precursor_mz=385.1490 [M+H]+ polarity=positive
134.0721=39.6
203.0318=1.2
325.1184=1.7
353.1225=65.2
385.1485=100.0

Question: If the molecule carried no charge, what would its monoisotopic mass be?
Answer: 384.1409
Question: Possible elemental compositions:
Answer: C17H19F3N4O3 (+2.1 ppm), C23H20N4S (+2.2 ppm), C12H26ClN6O4P (-6.4 ppm), C17H31ClFO2PS (-9.8 ppm); 120 CHNOPSFCl formulas within 10 ppm
Question: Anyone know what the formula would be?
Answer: C17H19F3N4O3
Question: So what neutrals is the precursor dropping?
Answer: CH4O (methanol) to 353.1225
Question: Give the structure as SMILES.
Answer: COCc1nc2n(n1)CC(NC(=O)c1cccc(OCC(F)(F)F)c1)CC2
Question: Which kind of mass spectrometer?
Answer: Bruker timsTOF Pro 2
Question: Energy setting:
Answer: 20 eV
Question: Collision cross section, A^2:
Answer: 193.3
